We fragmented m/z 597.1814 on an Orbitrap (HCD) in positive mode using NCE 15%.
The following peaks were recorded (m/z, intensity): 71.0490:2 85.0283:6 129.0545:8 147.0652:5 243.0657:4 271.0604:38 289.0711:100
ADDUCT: [M+H]+
FORMULA: C27H32O15
RDBE: 12
SMILES: CC1OC(OCC2OC(Oc3cc(O)cc4c3C(=O)C(O)(Cc3ccc(O)cc3)O4)C(O)C(O)C2O)C(O)C(O)C1O
